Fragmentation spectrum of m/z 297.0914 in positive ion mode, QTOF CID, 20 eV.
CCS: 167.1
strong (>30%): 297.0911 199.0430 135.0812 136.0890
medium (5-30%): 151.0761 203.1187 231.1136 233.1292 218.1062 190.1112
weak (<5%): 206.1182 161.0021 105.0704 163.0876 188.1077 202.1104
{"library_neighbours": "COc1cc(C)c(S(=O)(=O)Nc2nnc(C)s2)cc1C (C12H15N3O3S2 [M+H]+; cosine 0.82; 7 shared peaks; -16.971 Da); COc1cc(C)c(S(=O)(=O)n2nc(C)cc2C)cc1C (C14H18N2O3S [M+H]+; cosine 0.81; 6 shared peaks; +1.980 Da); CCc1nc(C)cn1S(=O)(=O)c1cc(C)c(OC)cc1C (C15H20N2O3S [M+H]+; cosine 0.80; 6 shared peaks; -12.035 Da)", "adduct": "[M+H]+", "candidate_formulas": "C14H12N6S (-1.0 ppm), C13H13F5O2 (+1.9 ppm), C13H16N2O4S (+3.5 ppm), C11H13FN6OS (-4.8 ppm), C11H19ClFN2O2P (-5.2 ppm); 47 CHNOPSFCl formulas within 10 ppm", "formula": "C13H16N2O4S", "precursor_ion": "C13H17N2O4S+", "fragments": "199.0430 C9H11O3S+; 136.0890 C9H12O+; 135.0812 C9H11O+", "groups": "methoxy, sulfonamide, benzene ring", "smiles": "COc1cc(C)c(S(=O)(=O)Nc2nocc2C)cc1C"}
